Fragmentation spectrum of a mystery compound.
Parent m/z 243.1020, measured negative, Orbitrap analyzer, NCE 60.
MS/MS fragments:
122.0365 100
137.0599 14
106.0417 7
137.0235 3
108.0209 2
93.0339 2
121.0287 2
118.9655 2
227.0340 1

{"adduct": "[M-H]-", "neutral_mass": "244.1099", "precursor_ion": "C15H15O3-", "fragments": "137.0599 C8H9O2-; 122.0365 C7H6O2-; 106.0417 C7H6O-", "formula": "C15H16O3", "rdbe": "8", "class": "Phenylpropanoids and polyketides > Stilbenes", "np_class": "Shikimates and Phenylpropanoids; Stilbenoids; Monomeric stilbenes", "groups": "phenol; methoxy; benzene ring", "smiles": "C(Cc1cc(O)cc(OC)c1)c1ccccc1O", "name": "Batatasin IV"}
